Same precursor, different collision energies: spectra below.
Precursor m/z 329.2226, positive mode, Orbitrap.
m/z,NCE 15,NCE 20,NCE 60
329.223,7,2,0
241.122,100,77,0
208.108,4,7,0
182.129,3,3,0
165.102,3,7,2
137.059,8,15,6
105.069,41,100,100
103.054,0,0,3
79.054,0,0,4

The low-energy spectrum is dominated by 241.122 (C16H17O2+), the high-energy spectrum by 105.069 (C8H9+).
Adduct: [M+H]+
Formula: C20H28N2O2
Smiles: c1ccc(CCOc2ccc(CNCCN(C)C)cc2OC)cc1
